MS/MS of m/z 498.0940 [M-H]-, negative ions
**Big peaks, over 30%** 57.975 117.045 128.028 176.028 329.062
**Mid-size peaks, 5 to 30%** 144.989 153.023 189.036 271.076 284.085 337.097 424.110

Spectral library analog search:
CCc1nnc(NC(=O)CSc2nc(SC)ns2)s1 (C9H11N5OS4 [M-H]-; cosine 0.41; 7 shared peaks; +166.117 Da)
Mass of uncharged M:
499.1016
Which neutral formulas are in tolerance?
C20H24ClFN5O3PS (+0.5 ppm), C22H22ClN7OS2 (-0.6 ppm), C15H28ClFNO12P (-1.8 ppm), C24H17ClF3N5O2 (-2.0 ppm); 220 CHNOPSFCl formulas within 5 ppm
Molecular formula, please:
C22H22ClN7OS2
Annotation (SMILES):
CCc1nnc(NC(=O)CSc2nnc(CNc3ccc(C)c(Cl)c3)n2-c2ccccc2)s1
Instrument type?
Orbitrap ID-X
Which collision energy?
NCE 45
